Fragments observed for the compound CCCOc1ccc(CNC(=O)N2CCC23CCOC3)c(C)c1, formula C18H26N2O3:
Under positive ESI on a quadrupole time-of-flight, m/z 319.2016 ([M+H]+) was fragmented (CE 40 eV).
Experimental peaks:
|| Product m/z || rel. int. || annotation ||
|| 69.070 || 3 || C5H9+ ||
|| 95.049 || 3 || C6H7O+ ||
|| 97.065 || 27 || C6H9O+ ||
|| 112.076 || 4 || C6H10NO+ ||
|| 121.065 || 100 || C8H9O+ ||
|| 140.071 || 4 || C7H10NO2+ ||
|| 163.112 || 8 || C11H15O+ ||
